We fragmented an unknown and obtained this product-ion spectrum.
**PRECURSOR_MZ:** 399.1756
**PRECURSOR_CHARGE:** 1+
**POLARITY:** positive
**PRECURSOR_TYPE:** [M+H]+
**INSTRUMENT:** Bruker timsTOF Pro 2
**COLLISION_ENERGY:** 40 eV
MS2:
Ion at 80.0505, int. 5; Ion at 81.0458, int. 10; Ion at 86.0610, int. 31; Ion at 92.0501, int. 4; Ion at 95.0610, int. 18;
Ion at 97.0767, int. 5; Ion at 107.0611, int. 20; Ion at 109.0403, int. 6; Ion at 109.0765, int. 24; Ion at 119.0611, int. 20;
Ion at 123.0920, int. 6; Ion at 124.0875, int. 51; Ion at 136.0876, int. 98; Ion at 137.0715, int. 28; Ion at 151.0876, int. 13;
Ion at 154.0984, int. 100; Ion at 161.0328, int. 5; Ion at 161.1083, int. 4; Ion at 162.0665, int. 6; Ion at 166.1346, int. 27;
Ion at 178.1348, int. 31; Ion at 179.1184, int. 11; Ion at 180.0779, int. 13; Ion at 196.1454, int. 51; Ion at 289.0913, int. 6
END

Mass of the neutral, [M+H]+ basis: 399.1756 - 1.0073 = 398.1683 Da
Considering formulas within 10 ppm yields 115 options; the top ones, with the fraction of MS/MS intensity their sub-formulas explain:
C17H21F3N6O2 +1.3 ppm, 100%
C18H26N2O8 -1.5 ppm, 100%
C13H23N10O3P -2.3 ppm, 100%
Although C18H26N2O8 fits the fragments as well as C17H21F3N6O2 does, the formula is C17H21F3N6O2 (+1.3 ppm, RDBE 9).
With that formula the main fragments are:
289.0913 C11H12F3N4O2+, loss of C6H10N2
180.0779 C8H10N3O2+, loss of C9H12F3N3
179.1184 C10H15N2O+, loss of C7H7F3N4O
162.0665 C8H8N3O+, loss of C9H14F3N3O
123.0920 C7H11N2+, loss of C10H11F3N4O2
109.0765 C6H9N2+, loss of C11H13F3N4O2
86.0610 C4H8NO+, loss of C13H14F3N5O
Structure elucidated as CC(C)n1cc(C2OCCC2NC(=O)NCc2cnc(C(F)(F)F)nc2)cn1; its formula is C17H21F3N6O2.
